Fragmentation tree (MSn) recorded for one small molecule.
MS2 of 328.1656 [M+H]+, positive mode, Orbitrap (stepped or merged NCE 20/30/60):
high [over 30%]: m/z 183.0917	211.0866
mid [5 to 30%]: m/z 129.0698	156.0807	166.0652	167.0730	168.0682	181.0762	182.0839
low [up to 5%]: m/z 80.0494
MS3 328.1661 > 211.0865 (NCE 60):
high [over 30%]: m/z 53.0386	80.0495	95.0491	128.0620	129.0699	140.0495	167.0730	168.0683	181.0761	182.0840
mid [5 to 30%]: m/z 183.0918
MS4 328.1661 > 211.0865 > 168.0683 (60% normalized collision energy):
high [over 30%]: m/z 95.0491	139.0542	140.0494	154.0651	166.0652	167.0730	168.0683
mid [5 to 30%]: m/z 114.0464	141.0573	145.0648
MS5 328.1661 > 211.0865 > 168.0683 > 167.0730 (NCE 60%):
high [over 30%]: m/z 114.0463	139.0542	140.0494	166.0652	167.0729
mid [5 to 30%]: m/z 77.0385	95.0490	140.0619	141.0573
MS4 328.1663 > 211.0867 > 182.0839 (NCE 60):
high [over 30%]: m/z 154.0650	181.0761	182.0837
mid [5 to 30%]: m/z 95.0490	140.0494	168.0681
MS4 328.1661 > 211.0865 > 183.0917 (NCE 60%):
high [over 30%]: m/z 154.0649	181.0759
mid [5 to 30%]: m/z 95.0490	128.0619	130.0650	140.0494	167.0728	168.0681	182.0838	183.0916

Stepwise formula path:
C18H22N3O3+ -(C5H11NO2)-> C13H11N2O+ -(C2H3O)-> C11H8N2+
C18H22N3O3+ -(C5H11NO2)-> C13H11N2O+ -(CHO)-> C12H10N2+
C18H22N3O3+ -(C5H11NO2)-> C13H11N2O+ -(CO)-> C12H11N2+
Question: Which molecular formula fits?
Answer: C18H21N3O3
Question: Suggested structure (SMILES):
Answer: O=C(NCC1COCCO1)c1cnn(-c2ccccc2)c1C1CC1
